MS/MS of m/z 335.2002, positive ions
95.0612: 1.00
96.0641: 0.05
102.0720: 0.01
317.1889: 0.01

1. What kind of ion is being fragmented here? [M+H]+
2. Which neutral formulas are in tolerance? C16H23FN6O (+3.5 ppm), C16H31FN2S2 (+5.0 ppm), C17H31ClO4 (+5.5 ppm); 27 CHNOPSFCl formulas within 10 ppm
3. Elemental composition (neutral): C16H23FN6O
4. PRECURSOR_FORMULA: C16H24FN6O+
5. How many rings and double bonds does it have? 8
6. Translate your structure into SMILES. O=C(Cc1ccn[nH]1)N(C)CC1CC(F)CN1Cc1cnn(C)c1
7. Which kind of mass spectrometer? Bruker timsTOF Pro 2
8. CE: 40 eV
9. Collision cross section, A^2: 174.6
